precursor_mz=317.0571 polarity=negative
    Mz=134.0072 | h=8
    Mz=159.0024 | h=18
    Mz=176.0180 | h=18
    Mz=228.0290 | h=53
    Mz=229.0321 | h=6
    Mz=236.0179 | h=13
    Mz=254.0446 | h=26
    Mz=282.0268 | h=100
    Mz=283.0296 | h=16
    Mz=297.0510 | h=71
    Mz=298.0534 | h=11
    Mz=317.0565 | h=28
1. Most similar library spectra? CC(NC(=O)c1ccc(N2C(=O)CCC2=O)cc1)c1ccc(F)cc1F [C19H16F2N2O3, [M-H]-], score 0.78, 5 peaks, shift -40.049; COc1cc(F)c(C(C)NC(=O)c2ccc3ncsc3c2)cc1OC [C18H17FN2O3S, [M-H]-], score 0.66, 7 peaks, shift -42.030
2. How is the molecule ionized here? [M-H]-
3. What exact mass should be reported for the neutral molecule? 318.0638
4. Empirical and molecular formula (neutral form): C16H12F2N2OS
5. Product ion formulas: 297.0510 C16H10FN2OS-, 282.0268 C15H7FN2OS-, 176.0180 C9H6NOS-
6. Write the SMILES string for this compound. CC(NC(=O)c1ccc2ncsc2c1)c1cccc(F)c1F
7. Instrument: Bruker timsTOF Pro 2
8. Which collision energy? 20 eV
9. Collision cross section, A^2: 173.3
